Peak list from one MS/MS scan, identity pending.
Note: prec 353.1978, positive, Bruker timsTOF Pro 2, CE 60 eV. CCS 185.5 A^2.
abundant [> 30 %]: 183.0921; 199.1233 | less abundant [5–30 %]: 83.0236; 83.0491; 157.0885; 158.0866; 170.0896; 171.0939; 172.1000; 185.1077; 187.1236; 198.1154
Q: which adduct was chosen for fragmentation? [M+H]+. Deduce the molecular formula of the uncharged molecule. C20H24N4O2. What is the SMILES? CCc1c(C)nc2ccccc2c1NCC1CCOC1c1nc(C)no1. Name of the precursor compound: 3-ethyl-2-methyl-N-{[(2S,3S)-2-(3-methyl-1,2,4-oxadiazol-5-yl)oxolan-3-yl]methyl}quinolin-4-amine.
